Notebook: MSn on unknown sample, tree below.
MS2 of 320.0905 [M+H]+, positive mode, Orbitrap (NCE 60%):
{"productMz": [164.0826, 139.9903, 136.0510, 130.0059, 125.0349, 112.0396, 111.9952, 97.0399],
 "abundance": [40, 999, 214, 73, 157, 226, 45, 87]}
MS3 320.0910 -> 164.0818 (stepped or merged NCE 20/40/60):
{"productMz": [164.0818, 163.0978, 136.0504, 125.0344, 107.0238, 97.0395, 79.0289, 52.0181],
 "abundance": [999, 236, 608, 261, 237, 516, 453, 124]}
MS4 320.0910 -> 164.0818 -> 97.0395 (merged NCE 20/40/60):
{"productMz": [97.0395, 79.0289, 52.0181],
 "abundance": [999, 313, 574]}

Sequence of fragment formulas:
C14H15ClN5O2+ -(C6H5ClN2O)-> C8H10N3O+ -(C4H5N)-> C4H5N2O+
1. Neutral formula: C14H14ClN5O2
2. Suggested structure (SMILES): N(CCCNC(=O)c1cccnc1Cl)C(=O)c1cnccn1
3. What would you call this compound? N-[3-[(2-chloropyridine-3-carbonyl)amino]propyl]pyrazine-2-carboxamide
